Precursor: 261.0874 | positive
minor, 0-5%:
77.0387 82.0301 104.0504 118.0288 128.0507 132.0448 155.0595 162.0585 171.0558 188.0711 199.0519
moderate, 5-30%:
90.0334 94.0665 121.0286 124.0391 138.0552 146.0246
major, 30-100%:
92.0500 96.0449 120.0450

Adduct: [M+H]+
Formula: C13H12N2O4
Fragments: 120.0450 C7H6NO+, 96.0449 C5H6NO+, 92.0500 C6H6N+
Rdbe: 9
Groups: carboxylic acid; amide; benzene ring
Smiles: Cc1cc(CC(=O)Nc2cccc(C(=O)O)c2)no1
Instrument: Bruker timsTOF Pro 2
Collision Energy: 40 eV
Ccs: 161.0
